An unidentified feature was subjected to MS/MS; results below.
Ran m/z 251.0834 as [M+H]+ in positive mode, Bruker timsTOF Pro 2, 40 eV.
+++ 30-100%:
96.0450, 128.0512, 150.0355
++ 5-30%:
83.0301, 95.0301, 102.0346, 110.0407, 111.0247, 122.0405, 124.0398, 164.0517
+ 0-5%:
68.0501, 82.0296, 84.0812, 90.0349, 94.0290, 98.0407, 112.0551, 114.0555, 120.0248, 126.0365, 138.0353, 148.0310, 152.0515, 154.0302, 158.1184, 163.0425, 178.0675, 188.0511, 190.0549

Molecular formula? C12H11FN2O3. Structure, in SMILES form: n1oc(C)cc1CC(=O)Nc1cc(F)ccc1O.
